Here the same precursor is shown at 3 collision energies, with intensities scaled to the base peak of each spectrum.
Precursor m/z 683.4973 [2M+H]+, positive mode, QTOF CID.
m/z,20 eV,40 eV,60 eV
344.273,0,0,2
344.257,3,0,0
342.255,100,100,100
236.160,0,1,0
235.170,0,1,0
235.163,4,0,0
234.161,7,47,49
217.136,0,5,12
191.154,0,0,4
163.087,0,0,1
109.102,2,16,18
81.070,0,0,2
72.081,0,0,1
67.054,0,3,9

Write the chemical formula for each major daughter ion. 342.255 C21H32N3O+; 234.161 C13H20N3O+; 217.136 C13H17N2O+; 109.102 C8H13+. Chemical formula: C21H31N3O. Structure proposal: CCN1CCN(c2ccc(C(=O)NC(C)(C3CC3)C3CC3)cc2)CC1.
